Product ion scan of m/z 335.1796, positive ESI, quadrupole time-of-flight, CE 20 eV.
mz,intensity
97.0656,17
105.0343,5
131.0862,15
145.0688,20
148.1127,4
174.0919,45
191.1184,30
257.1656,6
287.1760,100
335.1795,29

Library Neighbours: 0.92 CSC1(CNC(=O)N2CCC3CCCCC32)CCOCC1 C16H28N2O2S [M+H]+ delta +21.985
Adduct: [M+H]+
Formula: C18H26N2O2S
Fragments: 287.1760 C17H23N2O2+; 191.1184 C11H15N2O+; 174.0919 C11H12NO+
Groups: urea, thioether, benzene ring, pyrrolidine
Smiles: CSC1(CNC(=O)N2CCCC2c2ccccc2)CCOCC1
